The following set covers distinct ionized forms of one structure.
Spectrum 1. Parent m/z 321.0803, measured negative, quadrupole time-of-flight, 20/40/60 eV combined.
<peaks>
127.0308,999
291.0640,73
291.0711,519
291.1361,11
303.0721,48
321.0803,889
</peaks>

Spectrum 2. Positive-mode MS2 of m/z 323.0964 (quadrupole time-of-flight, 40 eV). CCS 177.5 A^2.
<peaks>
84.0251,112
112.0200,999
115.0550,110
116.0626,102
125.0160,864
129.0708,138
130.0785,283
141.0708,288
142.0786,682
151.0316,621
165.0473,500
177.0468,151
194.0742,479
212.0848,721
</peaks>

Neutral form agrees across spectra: 322.0876 from 321.0803 as [M-H]-; 322.0891 from 323.0964 as [M+H]+.
Composition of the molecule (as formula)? C16H16ClFN2O2. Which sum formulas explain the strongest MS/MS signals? from the [M+H]+ precursor, 177.0468 C11H10Cl+, 116.0626 C9H8+, 112.0200 C5H3FNO+, 84.0251 C4H3FN+. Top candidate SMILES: [nH]1cc(F)cc1C(=O)N1CC(CO)C(c2ccc(Cl)cc2)C1.
